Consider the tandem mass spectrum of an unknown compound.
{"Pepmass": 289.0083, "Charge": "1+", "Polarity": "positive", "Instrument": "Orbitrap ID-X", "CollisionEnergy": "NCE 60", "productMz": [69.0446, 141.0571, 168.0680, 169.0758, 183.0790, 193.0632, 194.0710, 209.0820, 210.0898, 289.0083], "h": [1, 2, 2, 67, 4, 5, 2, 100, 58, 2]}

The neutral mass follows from [M+H]+ as 289.0083 - 1.0073 = 288.0010 Da.
Elemental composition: C12H9BrN4, -0.1 ppm, RDBE 10.
Interpreting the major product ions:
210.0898 C12H10N4+, loss of a bromine radical (Br)
209.0820 C12H9N4+, loss of hydrogen bromide (BrH)
193.0632 C12H7N3+, loss of BrH3N
Proposed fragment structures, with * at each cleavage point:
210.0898 *c1ccc2[nH]cc(-c3ccnc(N)n3)c2c1
209.0820 *c1ccc2[nH]cc(-c3ccnc(N)n3)c2c1
193.0632 *c1ccc2[nH]cc(-c3ccnc(*)n3)c2c1
Where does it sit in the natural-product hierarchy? Alkaloids / Histidine alkaloids
Family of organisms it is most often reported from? Polyclinidae
Spectrum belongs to 4-(5-bromo-1H-indol-3-yl)pyrimidin-2-amine (C12H9BrN4); structure given as c1cc(-c2c[nH]c3ccc(Br)cc23)nc(N)n1.
